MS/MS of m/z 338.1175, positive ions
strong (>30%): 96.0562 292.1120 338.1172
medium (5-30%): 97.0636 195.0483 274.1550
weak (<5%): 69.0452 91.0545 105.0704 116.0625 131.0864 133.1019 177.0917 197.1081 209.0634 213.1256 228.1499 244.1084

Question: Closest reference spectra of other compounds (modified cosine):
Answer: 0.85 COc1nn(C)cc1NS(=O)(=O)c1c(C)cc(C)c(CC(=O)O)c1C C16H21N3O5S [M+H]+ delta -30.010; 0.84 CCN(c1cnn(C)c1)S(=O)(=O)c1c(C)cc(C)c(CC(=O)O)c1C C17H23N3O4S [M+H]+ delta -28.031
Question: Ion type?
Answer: [M+H]+
Question: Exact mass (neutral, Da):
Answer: 337.1096
Question: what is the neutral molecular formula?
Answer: C15H19N3O4S
Question: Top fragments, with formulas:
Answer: 292.1120 C14H18N3O2S+, 195.0483 C10H11O2S+, 177.0917 C11H13O2+, 131.0864 C10H11+, 96.0562 C4H6N3+
Question: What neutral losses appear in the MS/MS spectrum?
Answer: CH2O2 (formic acid (or H2O + CO)) to 292.1120
Question: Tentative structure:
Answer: Cc1cc(C)c(S(=O)(=O)Nc2cnn(C)c2)c(C)c1CC(=O)O
Question: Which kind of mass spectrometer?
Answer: Bruker timsTOF Pro 2
Question: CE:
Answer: stepped 20/40/60 eV
Question: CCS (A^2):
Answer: 170.3
